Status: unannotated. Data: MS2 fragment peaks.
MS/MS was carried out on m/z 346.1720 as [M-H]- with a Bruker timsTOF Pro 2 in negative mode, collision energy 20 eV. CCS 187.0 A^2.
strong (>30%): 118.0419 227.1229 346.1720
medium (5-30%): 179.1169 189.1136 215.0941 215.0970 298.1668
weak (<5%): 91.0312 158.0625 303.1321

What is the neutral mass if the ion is [M-H]-? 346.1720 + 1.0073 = 347.1793 Da.
formula_candidates=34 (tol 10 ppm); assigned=C17H25N5OS; error=+3.7 ppm; rdbe=8
MS2 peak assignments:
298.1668 C16H20N5O-, loss of methanethiol (CH4S)
227.1229 C11H19N2OS-, loss of C6H5N3
215.0941 C11H11N4O-, loss of C6H13NS
189.1136 C10H13N4-, loss of C7H11NOS
118.0419 C6H4N3-, loss of C11H20N2OS
Which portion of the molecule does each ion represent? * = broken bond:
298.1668 *C1CCC(NC(=O)NC(c2nnc3ccccn23)C(C)C)C1
227.1229 *C(NC(=O)NC1CCC(SC)C1)C(C)C
215.0941 *C(=O)NC(c1nnc2ccccn12)C(C)C
189.1136 *NC(c1nnc2ccccn12)C(C)C
Everything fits CC(C)C(NC(=O)NC1CCC(SC)C1)c1nnc2ccccn12, a C17H25N5OS molecule.
